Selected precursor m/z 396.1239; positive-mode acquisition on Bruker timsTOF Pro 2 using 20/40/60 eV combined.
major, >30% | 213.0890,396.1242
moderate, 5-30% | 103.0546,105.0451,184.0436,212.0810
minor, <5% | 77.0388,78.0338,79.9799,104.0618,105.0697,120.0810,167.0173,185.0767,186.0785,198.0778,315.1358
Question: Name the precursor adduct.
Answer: [M+H]+
Question: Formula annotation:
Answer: C18H17N7O2S
Question: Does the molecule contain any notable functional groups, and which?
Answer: sulfonamide; benzene ring; pyridine
Question: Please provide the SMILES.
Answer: c1c(C(C)Nc2ccc3nnc(-c4ccccn4)n3n2)cccc1S(N)(=O)=O
